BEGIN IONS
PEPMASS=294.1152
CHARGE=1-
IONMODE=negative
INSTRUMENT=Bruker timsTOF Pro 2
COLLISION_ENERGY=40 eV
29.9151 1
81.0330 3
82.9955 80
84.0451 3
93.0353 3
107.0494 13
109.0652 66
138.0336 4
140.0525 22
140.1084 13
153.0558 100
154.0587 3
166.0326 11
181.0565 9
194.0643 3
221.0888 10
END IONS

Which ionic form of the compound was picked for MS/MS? [M-H]-. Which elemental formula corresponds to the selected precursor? C15H20NO3S-. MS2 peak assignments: 181.0565 C9H11NOS-, 166.0326 C8H8NOS-, 153.0558 C8H9O3-, 140.1084 C8H14NO-, 140.0525 C7H10NS-, 109.0652 C7H9O-, 107.0494 C7H7O-, 82.9955 C4H3S-. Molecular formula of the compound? C15H21NO3S. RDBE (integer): 6. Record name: 3-{methyl[1-(thiophen-2-yl)ethyl]carbamoyl}cyclohexane-1-carboxylic acid. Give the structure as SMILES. CC(c1cccs1)N(C)C(=O)C1CCCC(C(=O)O)C1.
